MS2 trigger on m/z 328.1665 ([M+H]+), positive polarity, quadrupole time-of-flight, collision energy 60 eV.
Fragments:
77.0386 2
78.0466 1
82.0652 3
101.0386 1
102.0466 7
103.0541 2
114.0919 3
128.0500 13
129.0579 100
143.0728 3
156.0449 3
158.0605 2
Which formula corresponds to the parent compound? C18H21N3O3
Inferred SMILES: CNC(=O)C1(COC)CCCN1C(=O)c1ccc2ncccc2c1
Best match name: 2-(methoxymethyl)-N-methyl-1-(quinoline-6-carbonyl)pyrrolidine-2-carboxamide
